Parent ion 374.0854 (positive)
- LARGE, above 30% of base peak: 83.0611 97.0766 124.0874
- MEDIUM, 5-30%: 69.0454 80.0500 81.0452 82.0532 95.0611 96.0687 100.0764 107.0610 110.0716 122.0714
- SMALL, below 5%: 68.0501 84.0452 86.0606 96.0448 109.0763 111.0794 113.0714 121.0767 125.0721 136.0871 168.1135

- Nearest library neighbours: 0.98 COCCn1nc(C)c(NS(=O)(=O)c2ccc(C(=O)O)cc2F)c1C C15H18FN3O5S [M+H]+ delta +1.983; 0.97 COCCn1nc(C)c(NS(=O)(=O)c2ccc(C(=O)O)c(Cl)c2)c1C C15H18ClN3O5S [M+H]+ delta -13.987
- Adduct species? [M+H]+
- If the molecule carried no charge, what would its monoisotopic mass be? 373.0766
- Formula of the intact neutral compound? C14H19N3O5S2
- Can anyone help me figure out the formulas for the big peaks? 124.0874 C6H10N3+; 122.0714 C6H8N3+; 110.0716 C5H8N3+; 107.0610 C6H7N2+; 97.0766 C5H9N2+; 96.0687 C5H8N2+; 95.0611 C5H7N2+; 80.0500 C5H6N+
- Structure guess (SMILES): O=S(=O)(Nc1c(C)nn(CCOC)c1C)c1cc(C)c(C(=O)O)s1
- Instrument: Bruker timsTOF Pro 2
- Which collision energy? 60 eV
